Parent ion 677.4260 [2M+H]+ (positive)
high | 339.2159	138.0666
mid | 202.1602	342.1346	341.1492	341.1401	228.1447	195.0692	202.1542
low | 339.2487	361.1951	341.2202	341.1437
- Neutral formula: C20H26N4O
- Output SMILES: Cc1nn(C)c(N)c1C(=O)N1CCCC1C1CCCc2ccccc21
- Which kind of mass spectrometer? Bruker timsTOF Pro 2
- Collision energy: 60 eV
- Collision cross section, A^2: 251.8
